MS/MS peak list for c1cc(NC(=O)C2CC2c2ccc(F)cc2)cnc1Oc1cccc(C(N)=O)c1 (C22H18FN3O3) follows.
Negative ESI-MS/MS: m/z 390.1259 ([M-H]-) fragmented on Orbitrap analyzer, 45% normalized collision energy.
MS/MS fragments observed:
short: 211.051	135.020 | medium: 390.125	228.077	133.045 | tall: 161.040	135.061	41.998
